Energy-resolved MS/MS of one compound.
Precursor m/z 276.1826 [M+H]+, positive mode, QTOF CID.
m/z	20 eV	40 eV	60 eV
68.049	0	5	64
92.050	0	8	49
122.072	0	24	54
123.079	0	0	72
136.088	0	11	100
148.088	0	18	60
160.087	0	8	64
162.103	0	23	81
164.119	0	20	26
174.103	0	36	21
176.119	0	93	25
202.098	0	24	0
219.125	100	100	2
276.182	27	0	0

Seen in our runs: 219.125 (C11H15N4O+) tops the low-energy scan, 136.088 (C7H10N3+) tops the high-energy scan.
Q: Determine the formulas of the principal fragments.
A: 219.125 C11H15N4O+, 202.098 C11H12N3O+, 176.119 C10H14N3+, 174.103 C10H12N3+, 164.119 C9H14N3+, 162.103 C9H12N3+, 160.087 C9H10N3+, 148.088 C8H10N3+
Q: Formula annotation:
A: C14H21N5O
Q: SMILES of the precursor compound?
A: C1CCC(c2n[nH]c(C3CC3)n2)CN1C(=O)NCC=C
